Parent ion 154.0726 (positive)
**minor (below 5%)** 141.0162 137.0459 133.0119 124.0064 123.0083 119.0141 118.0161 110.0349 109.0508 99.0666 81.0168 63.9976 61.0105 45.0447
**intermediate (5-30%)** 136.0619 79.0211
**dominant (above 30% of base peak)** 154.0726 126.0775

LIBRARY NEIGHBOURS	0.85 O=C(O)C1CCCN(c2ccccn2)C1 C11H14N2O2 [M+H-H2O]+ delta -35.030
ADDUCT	[M+H]+
CANDIDATE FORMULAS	C5H7N5O (+1.7 ppm)
FORMULA	C5H7N5O
FRAGMENTS	136.0619 C5H6N5+; 126.0775 C4H8N5+; 109.0508 C4H5N4+
NEUTRAL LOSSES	H2O (water) to 136.0619, CO (carbon monoxide) to 126.0775, CH3NO (formamide (or NH3 + CO)) to 109.0508
CLASS	Pyrimidines and pyrimidine derivatives
NAME	FAPy-adenine
SMILES	Nc1ncnc(N)c1NC=O
INSTRUMENT	Orbitrap ID-X
COLLISION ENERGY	20% (normalized)
